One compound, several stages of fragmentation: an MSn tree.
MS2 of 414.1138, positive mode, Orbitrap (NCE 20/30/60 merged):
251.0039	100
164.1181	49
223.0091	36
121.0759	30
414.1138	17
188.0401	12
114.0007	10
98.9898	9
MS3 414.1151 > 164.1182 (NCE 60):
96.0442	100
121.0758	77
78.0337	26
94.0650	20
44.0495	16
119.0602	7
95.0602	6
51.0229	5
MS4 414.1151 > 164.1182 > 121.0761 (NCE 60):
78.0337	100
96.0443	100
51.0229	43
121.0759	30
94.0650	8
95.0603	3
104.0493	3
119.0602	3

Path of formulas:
C20H21ClN5OS+ -(C11H7ClN2OS)-> C9H14N3+ -(C2H5N)-> C7H9N2+
adduct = [M+H]+
formula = C20H20ClN5OS
smiles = O=C(Cc1csc(Nc2cccc(Cl)c2)n1)N1CCN(c2ccccn2)CC1
